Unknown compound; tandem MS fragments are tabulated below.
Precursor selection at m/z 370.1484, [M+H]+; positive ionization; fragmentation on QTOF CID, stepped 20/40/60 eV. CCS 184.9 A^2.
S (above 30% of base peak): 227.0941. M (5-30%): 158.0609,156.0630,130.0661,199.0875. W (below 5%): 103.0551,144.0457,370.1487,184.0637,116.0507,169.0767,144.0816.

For [M+H]+ the neutral molecule weighs 370.1484 - 1.0073 = 369.1411.
Mass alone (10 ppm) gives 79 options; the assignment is C19H17F2N5O, error +2.7 ppm, RDBE 13.
Taking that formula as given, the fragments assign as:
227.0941 C12H11N4O+, loss of C7H7F2N
156.0630 C8H8F2N+, loss of C11H10N4O
Everything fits 1-{[(2,6-difluorophenyl)(methyl)amino]methyl}-4,7-dimethyl-4H,5H-[1,2,4]triazolo[4,3-a]quinazolin-5-one, C19H17F2N5O, SMILES Cc1ccc2c(c1)c(=O)n(C)c1nnc(CN(C)c3c(F)cccc3F)n21.
